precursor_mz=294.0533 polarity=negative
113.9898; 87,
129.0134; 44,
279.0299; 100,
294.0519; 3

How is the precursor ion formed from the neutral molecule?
[M-H]-
Which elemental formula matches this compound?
C10H12F3N3O2S
Give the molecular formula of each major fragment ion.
279.0299 C9H8F3N3O2S-, 113.9898 C3H2N2OS-
Structural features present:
methoxy, urea, thiazole, trifluoromethyl
Connectivity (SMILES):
c1(NC(=O)NCC2CC2C(F)(F)F)ncc(OC)s1
Instrument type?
Bruker timsTOF Pro 2
Collision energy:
20 eV
CCS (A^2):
164.2
